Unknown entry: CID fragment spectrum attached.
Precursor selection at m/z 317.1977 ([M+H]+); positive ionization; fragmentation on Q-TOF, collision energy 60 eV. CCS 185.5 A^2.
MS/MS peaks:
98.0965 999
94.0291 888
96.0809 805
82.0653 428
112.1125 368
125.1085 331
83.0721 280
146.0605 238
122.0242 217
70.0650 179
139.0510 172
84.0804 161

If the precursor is [M+H]+, then M = 317.1977 - 1.0073 = 316.1904 Da.
formula_candidates=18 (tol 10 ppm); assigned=C17H24N4O2; error=+1.6 ppm; rdbe=8
MS2 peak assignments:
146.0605 C9H8NO+, loss of C8H17N3O
125.1085 C7H13N2+, loss of C10H12N2O2
122.0242 C6H4NO2+, loss of C11H21N3
112.1125 C7H14N+, loss of C10H11N3O2
98.0965 C6H12N+, loss of C11H13N3O2
96.0809 C6H10N+, loss of C11H15N3O2
94.0291 C5H4NO+, loss of C12H21N3O
83.0721 C5H9N+, loss of C12H16N3O2
82.0653 C5H8N+, loss of C12H17N3O2
Substructure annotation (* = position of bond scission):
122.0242 *Oc1ccnc(C(*)=O)c1
112.1125 *CCN1CCC(*)CC1
98.0965 *CCC(C)(C)C#N
96.0809 *CCC(C)(C)C#N
The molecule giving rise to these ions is CC(C)(C#N)CCN1CCC(Oc2ccnc(C(N)=O)c2)CC1 (C17H24N4O2).
